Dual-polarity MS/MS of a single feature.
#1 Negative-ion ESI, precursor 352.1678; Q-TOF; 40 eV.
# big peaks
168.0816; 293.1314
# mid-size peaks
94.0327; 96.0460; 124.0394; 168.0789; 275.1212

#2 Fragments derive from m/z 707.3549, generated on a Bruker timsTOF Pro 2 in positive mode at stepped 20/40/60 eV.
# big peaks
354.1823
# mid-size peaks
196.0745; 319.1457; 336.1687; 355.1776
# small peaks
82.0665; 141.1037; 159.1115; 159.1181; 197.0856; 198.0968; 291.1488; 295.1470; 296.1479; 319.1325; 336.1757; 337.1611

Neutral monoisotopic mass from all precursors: 353.1751 from 352.1678 as [M-H]-; 353.1738 from 707.3549 as [2M+H]+.
Question: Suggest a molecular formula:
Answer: C20H23N3O3
Question: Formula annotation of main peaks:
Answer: from the [M-H]- precursor, 293.1314 C18H17N2O2-; 275.1212 C18H15N2O-; 168.0816 C12H10N-; 124.0394 C6H6NO2-; 96.0460 C5H6NO-
Question: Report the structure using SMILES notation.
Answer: NC(=O)CC1(O)CCCN(C(=O)c2cncc(-c3ccc(C)cc3)c2)C1
